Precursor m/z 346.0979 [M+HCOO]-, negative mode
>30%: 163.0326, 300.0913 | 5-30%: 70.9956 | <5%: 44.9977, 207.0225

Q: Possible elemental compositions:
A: C14H15N5OS (-0.1 ppm), C13H17ClFN3O2 (+1.2 ppm), C11H13F2N5O3 (+3.5 ppm), C9H19NO10 (-4.0 ppm), C12H22Cl2FNO2 (-4.9 ppm); 18 CHNOPSFCl formulas within 5 ppm
Q: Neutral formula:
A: C14H15N5OS
Q: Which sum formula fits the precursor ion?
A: C15H16N5O3S-
Q: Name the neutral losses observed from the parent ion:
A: CH2O2 (formic acid from the adduct) to 300.0913
Q: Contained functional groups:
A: amide; pyrazole; thiazole
Q: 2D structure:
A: Cc1nc(-n2cccc2)sc1C(=O)NCCn1cccn1
Q: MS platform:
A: Orbitrap ID-X
Q: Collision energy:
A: 20% (normalized)
